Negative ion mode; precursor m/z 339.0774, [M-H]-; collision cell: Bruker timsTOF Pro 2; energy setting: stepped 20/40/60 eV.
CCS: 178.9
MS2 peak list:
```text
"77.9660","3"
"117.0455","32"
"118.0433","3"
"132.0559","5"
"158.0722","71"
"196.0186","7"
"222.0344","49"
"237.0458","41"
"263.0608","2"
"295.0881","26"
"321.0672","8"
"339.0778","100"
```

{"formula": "C13H16N4O5S", "smiles": "Cc1c(S(=O)(=O)NC(CCO)C(=O)O)cnn1-c1ccccn1"}
